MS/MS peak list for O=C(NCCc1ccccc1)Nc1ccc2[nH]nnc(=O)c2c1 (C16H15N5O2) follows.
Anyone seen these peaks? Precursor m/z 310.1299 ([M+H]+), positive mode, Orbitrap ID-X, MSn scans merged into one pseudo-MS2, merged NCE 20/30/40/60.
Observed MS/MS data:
51.023 [17] | 80.049 [33] | 105.070 [49] C8H9+ | 107.060 [38] | 163.061 [100] C7H7N4O+ | 189.041 [26] C8H5N4O2+ | 201.063 [20] C9H7N5O+ | 310.129 [19] C16H16N5O2+
